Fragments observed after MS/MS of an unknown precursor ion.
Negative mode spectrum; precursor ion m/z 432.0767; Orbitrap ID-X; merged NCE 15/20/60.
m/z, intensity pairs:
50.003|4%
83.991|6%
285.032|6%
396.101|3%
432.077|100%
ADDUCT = [M+Cl]-
FORMULA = C18H18F3N3O2S
SMILES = c1c(CNC(=O)c2csc(C(=O)NC3CCCC3)n2)cccc1C(F)(F)F
NAME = N2-CYCLOPENTYL-N4-{[3-(TRIFLUOROMETHYL)PHENYL]METHYL}-1,3-THIAZOLE-2,4-DICARBOXAMIDE
